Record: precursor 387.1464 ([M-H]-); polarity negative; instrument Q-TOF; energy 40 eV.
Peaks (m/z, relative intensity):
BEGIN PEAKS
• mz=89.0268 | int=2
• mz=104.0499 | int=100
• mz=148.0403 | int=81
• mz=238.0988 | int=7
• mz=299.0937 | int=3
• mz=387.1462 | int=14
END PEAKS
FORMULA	C22H20N4O3
SMILES	n1(C)c(=O)oc2c(C(=O)Nc3cc(CC4CC4)nn3-c3ccccc3)cccc21
